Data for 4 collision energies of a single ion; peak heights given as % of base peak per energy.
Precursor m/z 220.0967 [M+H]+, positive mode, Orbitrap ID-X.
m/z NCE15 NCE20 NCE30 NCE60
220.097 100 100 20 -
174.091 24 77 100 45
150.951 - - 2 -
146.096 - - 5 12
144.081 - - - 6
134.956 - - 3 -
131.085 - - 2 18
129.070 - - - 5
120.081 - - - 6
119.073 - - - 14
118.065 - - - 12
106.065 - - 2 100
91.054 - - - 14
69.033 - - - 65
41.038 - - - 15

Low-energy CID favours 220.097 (C12H14NO3+), whereas high-energy CID favours 106.065 (C7H8N+).
1. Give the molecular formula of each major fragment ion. 174.091 C11H12NO+, 146.096 C10H12N+, 131.085 C10H11+, 119.073 C8H9N+, 118.065 C8H8N+, 106.065 C7H8N+, 91.054 C7H7+, 69.033 C4H5O+
2. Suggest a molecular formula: C12H13NO3
3. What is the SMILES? O=C(O)Cc1ccc(N2CCCC2=O)cc1
